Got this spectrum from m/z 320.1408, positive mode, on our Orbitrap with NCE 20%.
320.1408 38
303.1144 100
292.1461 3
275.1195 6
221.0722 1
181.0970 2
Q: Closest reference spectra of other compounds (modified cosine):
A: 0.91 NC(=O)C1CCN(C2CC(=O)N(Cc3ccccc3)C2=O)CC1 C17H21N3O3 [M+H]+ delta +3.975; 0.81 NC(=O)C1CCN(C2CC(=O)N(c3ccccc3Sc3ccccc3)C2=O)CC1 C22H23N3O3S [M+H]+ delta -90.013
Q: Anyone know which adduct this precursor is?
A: [M+H]+
Q: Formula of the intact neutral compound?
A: C16H18FN3O3
Q: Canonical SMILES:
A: NC(=O)C1CCN(C2CC(=O)N(c3cccc(F)c3)C2=O)CC1
